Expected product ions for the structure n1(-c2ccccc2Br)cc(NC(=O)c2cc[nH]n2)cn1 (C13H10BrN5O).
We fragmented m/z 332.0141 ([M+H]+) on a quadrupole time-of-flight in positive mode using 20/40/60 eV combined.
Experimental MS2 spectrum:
MID-SIZE PEAKS, 5–30 %: m/z 132.069 / 151.062 / 159.080 / 181.961
BIG PEAKS, > 30 %: m/z 95.025 [C4H3N2O+] / 237.998 [C9H9BrN3+] / 332.015 [C13H11BrN5O+]
